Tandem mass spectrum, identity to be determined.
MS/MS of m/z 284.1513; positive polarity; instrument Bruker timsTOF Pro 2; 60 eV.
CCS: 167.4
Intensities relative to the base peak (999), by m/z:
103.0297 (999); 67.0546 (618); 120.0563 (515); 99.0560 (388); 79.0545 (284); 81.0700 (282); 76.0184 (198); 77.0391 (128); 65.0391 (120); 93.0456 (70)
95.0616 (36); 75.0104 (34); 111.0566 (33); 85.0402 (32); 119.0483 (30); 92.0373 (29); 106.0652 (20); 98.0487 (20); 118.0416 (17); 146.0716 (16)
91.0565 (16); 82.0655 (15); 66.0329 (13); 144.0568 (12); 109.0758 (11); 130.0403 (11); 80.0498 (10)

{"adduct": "[M+H]+", "formula": "C15H17N5O", "smiles": "Cc1nnc(CC2CCC(Nc3ccc(C#N)cn3)C2)o1"}
